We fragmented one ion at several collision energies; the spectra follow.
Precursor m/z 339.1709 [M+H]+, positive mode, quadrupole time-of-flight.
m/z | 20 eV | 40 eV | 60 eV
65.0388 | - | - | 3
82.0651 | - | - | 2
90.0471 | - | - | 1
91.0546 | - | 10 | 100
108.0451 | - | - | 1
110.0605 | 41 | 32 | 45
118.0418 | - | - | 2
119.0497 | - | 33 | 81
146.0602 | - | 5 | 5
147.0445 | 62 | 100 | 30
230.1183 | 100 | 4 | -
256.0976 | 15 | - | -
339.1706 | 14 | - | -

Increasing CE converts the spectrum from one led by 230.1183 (C14H16NO2+) to one led by 91.0546 (C7H7+).
MS2 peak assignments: 230.1183 C14H16NO2+, 147.0445 C9H7O2+, 119.0497 C8H7O+, 110.0605 C6H8NO+, 91.0546 C7H7+
Predicted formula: C20H22N2O3
In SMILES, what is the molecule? Cc1cnccc1OC1CCN(C(=O)c2ccc3c(c2)COC3)CC1
What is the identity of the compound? 4-{[1-(1,3-dihydro-2-benzofuran-5-carbonyl)piperidin-4-yl]oxy}-3-methylpyridine
